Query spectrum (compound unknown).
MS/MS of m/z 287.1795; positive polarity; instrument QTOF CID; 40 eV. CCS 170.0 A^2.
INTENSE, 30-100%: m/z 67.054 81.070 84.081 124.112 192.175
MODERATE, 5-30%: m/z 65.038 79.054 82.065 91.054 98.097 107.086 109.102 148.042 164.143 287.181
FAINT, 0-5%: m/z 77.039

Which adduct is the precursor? [M+H]+. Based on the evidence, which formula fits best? C14H26N2O2S. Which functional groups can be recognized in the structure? tertiary amine; sulfonamide; piperidine. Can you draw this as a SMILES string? CNS(=O)(=O)C1CCN(CC2CC3(CCC3)C2)CC1.
